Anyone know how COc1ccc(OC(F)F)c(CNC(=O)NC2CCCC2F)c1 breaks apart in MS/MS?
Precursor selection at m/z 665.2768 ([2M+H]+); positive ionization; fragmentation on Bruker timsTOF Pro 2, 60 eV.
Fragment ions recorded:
84.082 11 C5H10N+
107.050 12
137.060 100
164.070 33 C9H10NO2+
164.074 8
184.078 8
